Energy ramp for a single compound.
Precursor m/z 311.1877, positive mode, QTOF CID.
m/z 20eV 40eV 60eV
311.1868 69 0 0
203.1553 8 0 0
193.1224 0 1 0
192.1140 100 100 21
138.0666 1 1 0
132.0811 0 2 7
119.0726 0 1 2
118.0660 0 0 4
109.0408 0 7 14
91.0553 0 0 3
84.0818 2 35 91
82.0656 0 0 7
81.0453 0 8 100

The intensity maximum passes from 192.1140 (C10H14N3O+) at low energy to 81.0453 (C4H5N2+) at high energy.
1. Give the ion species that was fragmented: [M+H]+
2. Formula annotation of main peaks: 192.1140 C10H14N3O+, 109.0408 C5H5N2O+, 84.0818 C5H10N+, 81.0453 C4H5N2+
3. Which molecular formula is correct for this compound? C18H22N4O
4. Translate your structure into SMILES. c1cccc2c1N(CC1CCCN1C(=O)Cc1ccn[nH]1)CC2
